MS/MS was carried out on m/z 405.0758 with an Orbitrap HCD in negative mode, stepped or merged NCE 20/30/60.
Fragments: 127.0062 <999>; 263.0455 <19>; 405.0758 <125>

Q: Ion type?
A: [M-H]-
Q: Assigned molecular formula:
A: C21H15ClN4O3
Q: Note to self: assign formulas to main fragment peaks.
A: 127.0062 C5H4ClN2-
Q: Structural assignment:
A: COc1ccc(NC(=O)c2ccc(C#N)cc2)c(C(=O)Nc2ccc(Cl)cn2)c1
